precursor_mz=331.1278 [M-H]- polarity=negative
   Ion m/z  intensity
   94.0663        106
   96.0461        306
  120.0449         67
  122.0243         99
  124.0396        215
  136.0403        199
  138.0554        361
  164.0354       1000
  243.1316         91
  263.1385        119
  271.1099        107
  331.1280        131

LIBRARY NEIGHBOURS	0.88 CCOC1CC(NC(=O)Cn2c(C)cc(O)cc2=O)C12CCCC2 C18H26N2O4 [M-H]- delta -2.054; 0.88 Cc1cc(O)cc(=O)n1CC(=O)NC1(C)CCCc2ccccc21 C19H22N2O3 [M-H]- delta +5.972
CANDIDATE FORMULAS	C15H19F3N2O3 (+0.9 ppm), C13H16N8O3 (+1.6 ppm), C11H21N6O4P (-3.4 ppm), C16H26FO2PS (-7.3 ppm); 61 CHNOPSFCl formulas within 10 ppm
FORMULA	C15H19F3N2O3
GROUPS	amide; pyridine; trifluoromethyl
SMILES	Cc1cc(O)cc(=O)n1CC(=O)NC(C1CCCC1)C(F)(F)F
INSTRUMENT	Bruker timsTOF Pro 2
COLLISION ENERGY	40 eV
CCS	167.8
